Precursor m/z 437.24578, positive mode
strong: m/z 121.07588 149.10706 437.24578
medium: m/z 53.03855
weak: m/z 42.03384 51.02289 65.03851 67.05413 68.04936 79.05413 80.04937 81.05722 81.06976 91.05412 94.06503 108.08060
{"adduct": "[M+H]+", "formula": "C24H29FN6O", "precursor_ion": "C24H30FN6O+", "smiles": "COc1ccc(-c2ncnc(N3CCN(Cc4c5c(nn4C)CCCC5)CC3)c2F)cc1", "instrument": "Orbitrap ID-X, MSn scans merged into one pseudo-MS2", "collision_energy": "merged NCE 20/30/40/60"}
